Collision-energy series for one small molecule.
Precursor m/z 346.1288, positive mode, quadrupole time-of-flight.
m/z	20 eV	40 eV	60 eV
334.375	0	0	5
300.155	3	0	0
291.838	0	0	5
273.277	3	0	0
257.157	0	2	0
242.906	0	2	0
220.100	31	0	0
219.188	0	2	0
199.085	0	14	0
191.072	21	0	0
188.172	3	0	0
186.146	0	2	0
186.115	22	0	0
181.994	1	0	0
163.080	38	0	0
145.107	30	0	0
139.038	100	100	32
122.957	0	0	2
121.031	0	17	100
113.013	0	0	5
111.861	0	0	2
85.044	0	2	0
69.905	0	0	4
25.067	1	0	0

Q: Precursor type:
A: [M+H]+
Q: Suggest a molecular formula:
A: C18H19NO6
Q: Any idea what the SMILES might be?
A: o1c(CNC(=O)C2COc3cc(OC)ccc3C2)cc(C(=O)O)c1C
